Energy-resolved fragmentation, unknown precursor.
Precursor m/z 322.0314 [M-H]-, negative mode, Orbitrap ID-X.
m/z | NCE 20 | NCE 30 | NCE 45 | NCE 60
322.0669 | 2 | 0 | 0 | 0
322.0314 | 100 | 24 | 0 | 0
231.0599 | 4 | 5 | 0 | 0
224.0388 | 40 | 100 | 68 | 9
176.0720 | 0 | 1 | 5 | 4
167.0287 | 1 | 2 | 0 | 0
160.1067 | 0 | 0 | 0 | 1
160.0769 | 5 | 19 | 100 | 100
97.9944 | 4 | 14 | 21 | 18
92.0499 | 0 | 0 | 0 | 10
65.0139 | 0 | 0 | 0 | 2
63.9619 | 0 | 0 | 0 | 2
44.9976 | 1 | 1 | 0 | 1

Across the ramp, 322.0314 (C13H12N3O3S2-) is the base peak at the low end and 160.0769 (C10H10NO-) at the high end.
{"fragments": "224.0388 C10H10NO3S-, 160.0769 C10H10NO-, 97.9944 C3H2N2S-, 92.0499 C6H6N-", "formula": "C13H13N3O3S2", "smiles": "O=C(Nc1ccc(S(=O)(=O)Nc2nccs2)cc1)C1CC1"}
